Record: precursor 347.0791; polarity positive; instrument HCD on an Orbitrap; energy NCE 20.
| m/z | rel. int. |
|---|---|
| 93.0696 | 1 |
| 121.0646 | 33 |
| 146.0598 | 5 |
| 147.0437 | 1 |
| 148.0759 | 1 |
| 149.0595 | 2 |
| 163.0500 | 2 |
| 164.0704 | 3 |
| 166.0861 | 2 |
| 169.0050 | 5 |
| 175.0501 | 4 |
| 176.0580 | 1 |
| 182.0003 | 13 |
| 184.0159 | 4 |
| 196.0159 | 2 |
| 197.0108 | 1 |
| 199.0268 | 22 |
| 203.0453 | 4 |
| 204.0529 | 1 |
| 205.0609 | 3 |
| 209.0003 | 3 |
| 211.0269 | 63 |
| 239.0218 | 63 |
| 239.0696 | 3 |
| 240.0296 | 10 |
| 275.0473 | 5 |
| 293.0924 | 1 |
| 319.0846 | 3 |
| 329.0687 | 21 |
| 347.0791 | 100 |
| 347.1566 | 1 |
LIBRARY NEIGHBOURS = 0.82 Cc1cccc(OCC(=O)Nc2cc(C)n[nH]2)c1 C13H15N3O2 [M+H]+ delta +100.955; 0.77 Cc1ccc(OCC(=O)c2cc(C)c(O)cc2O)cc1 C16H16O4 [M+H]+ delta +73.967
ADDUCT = [M+H]+
NEUTRAL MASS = 346.0720
FORMULA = C17H15ClN2O4
FRAGMENTS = 329.0687 C17H14ClN2O3+, 239.0218 C10H8ClN2O3+, 211.0269 C9H8ClN2O2+, 199.0268 C8H8ClN2O2+, 121.0646 C8H9O+
SMILES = Cc1ccc(OCC(=O)NN=Cc2cc3c(cc2Cl)OCO3)cc1
